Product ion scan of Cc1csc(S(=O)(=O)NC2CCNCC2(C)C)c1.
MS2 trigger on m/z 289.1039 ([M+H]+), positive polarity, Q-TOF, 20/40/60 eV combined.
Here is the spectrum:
70.066[6%] C4H8N+; 83.086[16%] C6H11+; 112.113[100%] C7H14N+; 289.105[14%] C12H21N2O2S2+
Ion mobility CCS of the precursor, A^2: 166.8
